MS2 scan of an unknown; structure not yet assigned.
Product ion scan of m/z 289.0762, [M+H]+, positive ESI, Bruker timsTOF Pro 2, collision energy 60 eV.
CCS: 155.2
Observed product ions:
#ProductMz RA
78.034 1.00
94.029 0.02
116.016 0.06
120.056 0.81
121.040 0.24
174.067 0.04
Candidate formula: C13H12N4O2S. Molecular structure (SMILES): Cc1csc(=O)n1CCc1nc(-c2ccccn2)no1.
